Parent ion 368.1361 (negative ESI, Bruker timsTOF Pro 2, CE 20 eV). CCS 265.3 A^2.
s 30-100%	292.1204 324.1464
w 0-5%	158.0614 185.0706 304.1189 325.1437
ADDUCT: [M+HCOO]-
NEUTRAL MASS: 323.1382
FORMULA: C17H17N5O2
SMILES: O=C(NC1CC1c1ccccc1)c1nc2ncc(CCO)cn2n1
